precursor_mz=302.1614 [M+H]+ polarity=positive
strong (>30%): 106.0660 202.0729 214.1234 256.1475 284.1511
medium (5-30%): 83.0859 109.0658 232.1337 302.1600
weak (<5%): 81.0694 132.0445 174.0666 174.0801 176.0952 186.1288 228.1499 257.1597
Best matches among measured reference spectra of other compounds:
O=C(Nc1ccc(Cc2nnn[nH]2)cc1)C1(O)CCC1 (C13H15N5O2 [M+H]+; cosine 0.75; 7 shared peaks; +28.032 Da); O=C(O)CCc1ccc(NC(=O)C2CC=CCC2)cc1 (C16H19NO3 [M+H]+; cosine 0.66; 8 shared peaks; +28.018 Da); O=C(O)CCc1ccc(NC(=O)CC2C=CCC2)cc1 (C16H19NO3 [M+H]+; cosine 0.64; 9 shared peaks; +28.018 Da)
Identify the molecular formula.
C15H19N5O2
Determine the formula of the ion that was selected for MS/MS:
C15H20N5O2+
Structure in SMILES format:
O=C(Nc1ccc(Cc2nnn[nH]2)cc1)C1(O)CCCCC1
MS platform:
Bruker timsTOF Pro 2
CE:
20 eV
CCS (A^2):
179.0
